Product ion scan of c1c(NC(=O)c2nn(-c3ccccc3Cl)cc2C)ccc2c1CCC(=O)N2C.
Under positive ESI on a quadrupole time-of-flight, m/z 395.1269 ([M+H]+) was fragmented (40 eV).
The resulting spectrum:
155.0615|0.04;
161.0716|0.04;
193.0536|0.10;
203.0822|0.25;
219.0327|1.00;
353.1172|0.03;
377.1177|0.04;
395.1286|0.37
